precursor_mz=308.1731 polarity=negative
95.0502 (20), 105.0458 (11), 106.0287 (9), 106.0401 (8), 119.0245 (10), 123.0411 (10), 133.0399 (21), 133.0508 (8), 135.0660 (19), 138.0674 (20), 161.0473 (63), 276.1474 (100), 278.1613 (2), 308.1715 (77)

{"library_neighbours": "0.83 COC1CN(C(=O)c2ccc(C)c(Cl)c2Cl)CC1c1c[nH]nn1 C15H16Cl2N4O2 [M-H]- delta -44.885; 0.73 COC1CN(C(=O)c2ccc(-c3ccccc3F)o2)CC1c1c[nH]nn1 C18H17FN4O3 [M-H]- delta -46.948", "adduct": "[M-H]-", "neutral_mass": "309.1801", "formula": "C14H23N5O3", "fragments": "276.1474 C13H18N5O2-, 161.0473 C7H5N4O-, 138.0674 C6H8N3O-, 135.0660 C6H7N4-, 133.0399 C7H5N2O-, 119.0245 C6H3N2O-, 105.0458 C6H5N2-, 95.0502 C6H7O-", "rdbe": "6", "groups": "methoxy; urea; morpholine; pyrrolidine", "smiles": "COC1CN(C(=O)N2CC(C)OC(C)C2)CC1c1c[nH]nn1", "instrument": "Bruker timsTOF Pro 2", "collision_energy": "40 eV", "ccs": "185.6"}
